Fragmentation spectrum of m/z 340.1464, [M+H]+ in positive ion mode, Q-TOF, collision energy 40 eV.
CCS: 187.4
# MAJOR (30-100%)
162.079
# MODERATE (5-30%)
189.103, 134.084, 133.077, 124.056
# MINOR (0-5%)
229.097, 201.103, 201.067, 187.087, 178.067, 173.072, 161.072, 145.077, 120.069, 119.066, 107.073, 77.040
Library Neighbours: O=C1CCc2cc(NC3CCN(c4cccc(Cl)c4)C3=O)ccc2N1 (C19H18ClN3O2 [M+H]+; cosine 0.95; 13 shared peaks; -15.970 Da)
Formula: C19H18FN3O2
Fragments: 201.067 C11H9N2O2+, 134.084 C8H10N2+, 124.056 C7H7FN+, 107.073 C7H9N+
Smiles: O=C1CCc2cc(NC3CCN(c4ccccc4F)C3=O)ccc2N1
